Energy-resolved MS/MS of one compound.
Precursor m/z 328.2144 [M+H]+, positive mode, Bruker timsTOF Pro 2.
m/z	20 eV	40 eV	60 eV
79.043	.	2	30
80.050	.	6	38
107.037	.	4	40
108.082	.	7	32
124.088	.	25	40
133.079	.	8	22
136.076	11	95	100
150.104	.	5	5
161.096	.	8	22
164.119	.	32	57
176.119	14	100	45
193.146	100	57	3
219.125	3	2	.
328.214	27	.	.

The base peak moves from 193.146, C10H17N4+, at the lowest energy to 136.076, C8H10NO+, at the highest.
Question: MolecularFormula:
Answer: C18H25N5O
Question: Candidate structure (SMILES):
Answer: CCCc1[nH]ccc1C(=O)N1CCCC1c1ccc(N(C)C)nn1
Question: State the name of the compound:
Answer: N,N-dimethyl-6-[1-(2-propyl-1H-pyrrole-3-carbonyl)pyrrolidin-2-yl]pyridazin-3-amine
